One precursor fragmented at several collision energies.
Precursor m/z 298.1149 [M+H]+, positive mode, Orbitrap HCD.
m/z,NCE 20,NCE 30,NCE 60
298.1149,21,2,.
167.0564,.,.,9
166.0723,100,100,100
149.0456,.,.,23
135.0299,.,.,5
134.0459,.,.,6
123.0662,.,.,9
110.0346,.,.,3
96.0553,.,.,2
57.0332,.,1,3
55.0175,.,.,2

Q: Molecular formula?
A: C11H15N5O5
Q: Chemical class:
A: Nucleosides, nucleotides, and analogues > Purine nucleosides
Q: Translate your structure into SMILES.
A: O1C(CO)C(O)C(O)C1n1cnc2c(N)nc(OC)nc21
Q: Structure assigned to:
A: Spongosine
Q: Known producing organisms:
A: Vibrio harveyi
